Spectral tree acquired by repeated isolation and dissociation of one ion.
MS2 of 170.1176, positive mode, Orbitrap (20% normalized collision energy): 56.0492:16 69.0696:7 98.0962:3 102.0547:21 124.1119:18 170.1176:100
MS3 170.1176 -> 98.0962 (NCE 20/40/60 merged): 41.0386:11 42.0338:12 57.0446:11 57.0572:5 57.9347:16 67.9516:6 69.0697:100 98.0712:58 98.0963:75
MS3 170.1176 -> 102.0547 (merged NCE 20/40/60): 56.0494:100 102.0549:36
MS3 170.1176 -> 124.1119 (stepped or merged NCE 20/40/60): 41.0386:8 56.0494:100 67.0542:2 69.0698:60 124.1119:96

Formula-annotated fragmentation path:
C9H16NO2+ -(C3H4O2)-> C6H12N+
C9H16NO2+ -(C5H8)-> C4H8NO2+
C9H16NO2+ -(CH2O2)-> C8H14N+
{"adduct": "[M+H]+", "formula": "C9H15NO2", "smiles": "O=C(O)C1CCN1C1CCCC1", "name": "1-cyclopentylazetidine-2-carboxylic Acid"}
